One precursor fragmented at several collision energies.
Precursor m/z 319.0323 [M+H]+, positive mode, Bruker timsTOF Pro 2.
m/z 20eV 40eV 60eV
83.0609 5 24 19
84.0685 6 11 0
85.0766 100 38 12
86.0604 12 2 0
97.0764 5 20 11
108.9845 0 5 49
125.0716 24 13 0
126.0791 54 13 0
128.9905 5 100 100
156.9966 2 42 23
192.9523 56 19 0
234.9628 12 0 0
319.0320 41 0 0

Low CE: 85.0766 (C4H9N2+) most intense. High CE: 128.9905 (C6H3ClF+) most intense.
- Which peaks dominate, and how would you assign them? 192.9523 C6H3ClFO2S+; 128.9905 C6H3ClF+; 126.0791 C6H10N2O+; 108.9845 C6H2Cl+; 97.0764 C5H9N2+; 85.0766 C4H9N2+; 84.0685 C4H8N2+; 83.0609 C4H7N2+
- From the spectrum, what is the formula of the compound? C12H12ClFN2O3S
- SMILES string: CCCc1noc(CS(=O)(=O)c2ccc(F)c(Cl)c2)n1
- What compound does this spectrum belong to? 5-[(3-chloro-4-fluorobenzenesulfonyl)methyl]-3-propyl-1,2,4-oxadiazole
